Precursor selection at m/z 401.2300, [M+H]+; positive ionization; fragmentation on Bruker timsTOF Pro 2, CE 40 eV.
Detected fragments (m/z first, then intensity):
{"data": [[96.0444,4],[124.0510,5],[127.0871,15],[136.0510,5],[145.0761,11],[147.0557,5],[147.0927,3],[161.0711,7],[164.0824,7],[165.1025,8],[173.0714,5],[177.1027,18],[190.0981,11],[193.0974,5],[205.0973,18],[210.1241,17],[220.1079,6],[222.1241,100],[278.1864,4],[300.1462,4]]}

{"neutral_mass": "400.2223", "formula": "C20H28N6O3", "smiles": "COCCn1cc(C2C(CNC(=O)c3ccnnc3)CC(=O)N2C(C)(C)C)cn1"}
